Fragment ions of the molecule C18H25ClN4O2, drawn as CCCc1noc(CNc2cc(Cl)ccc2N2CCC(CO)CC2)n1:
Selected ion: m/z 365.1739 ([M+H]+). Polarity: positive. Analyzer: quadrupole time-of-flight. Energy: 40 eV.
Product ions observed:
strong (>30%): 253.1106 [C13H18ClN2O+]
medium (5-30%): 97.0656 [C6H9O+] 153.0225 [C7H6ClN2+] 155.0376 [C7H8ClN2+] 167.0379 [C8H8ClN2+] 169.0530 [C8H10ClN2+] 179.0376 [C9H8ClN2+] 180.0454 193.0538 [C10H10ClN2+] 207.0691 [C11H12ClN2+] 217.1343 [C13H17N2O+] 233.0852 [C13H14ClN2+] 235.1005 [C13H16ClN2+] 237.0798 [C12H14ClN2O+] 238.0870 240.1029 251.0949 [C13H16ClN2O+]
weak (<5%): 154.0306 181.0523 [C9H10ClN2+]
Collision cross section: 185.8
